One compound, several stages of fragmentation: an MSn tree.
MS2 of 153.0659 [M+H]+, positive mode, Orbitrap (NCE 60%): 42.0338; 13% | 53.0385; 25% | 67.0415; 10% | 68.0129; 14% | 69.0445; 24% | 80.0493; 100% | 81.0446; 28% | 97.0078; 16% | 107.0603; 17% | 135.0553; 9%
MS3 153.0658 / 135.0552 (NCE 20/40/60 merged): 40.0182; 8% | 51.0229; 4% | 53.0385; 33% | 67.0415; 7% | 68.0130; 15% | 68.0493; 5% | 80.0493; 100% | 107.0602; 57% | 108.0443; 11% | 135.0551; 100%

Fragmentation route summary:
C7H9N2O2+, minus H2O gives C7H7N2O+
MolecularFormula: C7H8N2O2
Compound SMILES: O=C(O)c1cnn2c1CCC2
